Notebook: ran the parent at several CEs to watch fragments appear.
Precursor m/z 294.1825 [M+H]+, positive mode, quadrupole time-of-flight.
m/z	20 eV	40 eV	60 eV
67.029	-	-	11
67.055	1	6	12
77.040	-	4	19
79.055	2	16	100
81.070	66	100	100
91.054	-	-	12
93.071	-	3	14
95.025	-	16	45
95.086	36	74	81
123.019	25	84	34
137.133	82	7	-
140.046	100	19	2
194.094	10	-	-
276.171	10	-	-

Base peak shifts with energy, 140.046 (C5H6N3O2+) first, then 79.055 (C6H7+) at the top of the ramp.
Question: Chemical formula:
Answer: C15H23N3O3
Question: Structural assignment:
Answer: n1[nH]c(=O)ccc1C(=O)NC(C(C)C)C1(CO)CCCC1
